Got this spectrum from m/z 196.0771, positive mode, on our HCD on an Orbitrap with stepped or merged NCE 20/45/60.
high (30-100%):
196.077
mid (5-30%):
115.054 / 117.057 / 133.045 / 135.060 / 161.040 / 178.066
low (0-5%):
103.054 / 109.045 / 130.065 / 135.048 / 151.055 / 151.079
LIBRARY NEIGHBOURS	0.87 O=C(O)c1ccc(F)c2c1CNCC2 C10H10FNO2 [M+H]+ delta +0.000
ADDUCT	[M+H]+
CANDIDATE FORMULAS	C10H10FNO2 (+1.4 ppm), C7H11F2NO3 (-4.5 ppm)
FORMULA	C10H10FNO2
DIAGNOSTIC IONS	109.045 = fluorobenzyl
GROUPS	carboxylic acid; secondary amine; benzene ring; aryl fluoride
SMILES	O=C(O)c1cc(F)cc2c1CNCC2
